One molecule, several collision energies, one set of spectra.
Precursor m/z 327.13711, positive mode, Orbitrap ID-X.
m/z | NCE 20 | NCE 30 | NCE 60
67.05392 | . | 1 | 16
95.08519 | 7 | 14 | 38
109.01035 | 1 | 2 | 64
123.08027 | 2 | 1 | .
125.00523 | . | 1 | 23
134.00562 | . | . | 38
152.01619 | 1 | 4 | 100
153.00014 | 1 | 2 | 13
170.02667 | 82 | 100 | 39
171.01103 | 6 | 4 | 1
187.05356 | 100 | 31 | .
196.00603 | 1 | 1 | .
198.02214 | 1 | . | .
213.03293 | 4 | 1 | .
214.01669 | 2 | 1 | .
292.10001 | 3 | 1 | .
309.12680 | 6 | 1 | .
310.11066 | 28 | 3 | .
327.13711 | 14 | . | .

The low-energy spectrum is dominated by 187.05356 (C7H11N2O2S+), the high-energy spectrum by 152.01619 (C7H6NOS+).
ADDUCT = [M+H]+
FRAGMENTS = 310.11066 C15H20NO4S+; 187.05356 C7H11N2O2S+; 170.02667 C7H8NO2S+; 153.00014 C7H5O2S+; 152.01619 C7H6NOS+; 134.00562 C7H4NS+; 125.00523 C6H5OS+; 109.01035 C6H5S+
FORMULA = C15H22N2O4S
SMILES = NS(=O)(=O)c1ccccc1CNC(=O)C(O)C1CCCCC1
